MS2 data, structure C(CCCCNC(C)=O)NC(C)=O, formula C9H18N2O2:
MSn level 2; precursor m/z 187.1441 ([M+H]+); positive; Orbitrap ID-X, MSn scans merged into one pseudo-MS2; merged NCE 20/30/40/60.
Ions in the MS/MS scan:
Big peaks (30-100%) | 86.0962 / 128.1068 / 145.1335
Mid-size peaks (5-30%) | 41.0386 / 43.0178 / 69.0697 / 72.0442 / 187.1444
